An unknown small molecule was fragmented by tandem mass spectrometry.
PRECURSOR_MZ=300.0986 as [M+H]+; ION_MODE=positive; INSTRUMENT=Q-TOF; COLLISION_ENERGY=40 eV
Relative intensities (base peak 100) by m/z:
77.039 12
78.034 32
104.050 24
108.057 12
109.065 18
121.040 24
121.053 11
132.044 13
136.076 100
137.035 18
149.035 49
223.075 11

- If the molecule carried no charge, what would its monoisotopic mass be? 299.0906
- Calculated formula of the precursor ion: C15H14N3O4+
- Assign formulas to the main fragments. 149.035 C7H5N2O2+, 136.076 C8H10NO+, 78.034 C5H4N+
- Which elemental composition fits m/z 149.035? C7H5N2O2+
- what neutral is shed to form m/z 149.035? C8H9NO2
- Class-specific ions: 77.039 = phenyl
- Write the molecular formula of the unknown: C15H13N3O4
- RDBE: 11
- Does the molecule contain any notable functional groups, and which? amide, methoxy, benzene ring, pyridine
- Structure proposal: C(=O)(Cn1c(=O)oc2cccnc21)Nc1cccc(OC)c1
